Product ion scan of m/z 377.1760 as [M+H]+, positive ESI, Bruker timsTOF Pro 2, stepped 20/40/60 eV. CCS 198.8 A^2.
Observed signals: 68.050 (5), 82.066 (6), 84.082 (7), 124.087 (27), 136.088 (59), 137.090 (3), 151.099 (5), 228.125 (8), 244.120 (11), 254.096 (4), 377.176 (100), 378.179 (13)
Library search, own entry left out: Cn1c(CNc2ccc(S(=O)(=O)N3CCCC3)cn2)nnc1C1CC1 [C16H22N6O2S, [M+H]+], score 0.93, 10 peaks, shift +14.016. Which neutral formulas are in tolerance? C17H24N6O2S (+1.5 ppm), C21H28O4S (-5.6 ppm), C18H33O2PS2 (+7.3 ppm), C10H25FN6O8 (-8.2 ppm), C12H22ClFN10O (+9.7 ppm); 95 CHNOPSFCl formulas within 10 ppm. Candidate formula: C17H24N6O2S. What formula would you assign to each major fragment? 228.125 C12H14N5+, 136.088 C7H10N3+, 124.087 C6H10N3+. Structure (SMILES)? c1cc(NCc2nnc(C3CC3)n2C)ncc1S(=O)(=O)N1CCCCC1.
